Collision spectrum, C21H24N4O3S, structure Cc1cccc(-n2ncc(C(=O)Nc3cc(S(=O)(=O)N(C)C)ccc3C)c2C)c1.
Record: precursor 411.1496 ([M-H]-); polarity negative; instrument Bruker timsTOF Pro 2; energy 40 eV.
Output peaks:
high (>30%): 171.0925 [C11H11N2-]; 213.0707
mid (5-30%): 106.0661 [C7H8N-]; 130.0665; 169.0206; 411.1512 [C21H23N4O3S-]
low (<5%): 64.0198 [C4H2N-]; 105.0587 [C7H7N-]; 155.0608; 288.1131 [C18H14N3O-]
CCS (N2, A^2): 206.6
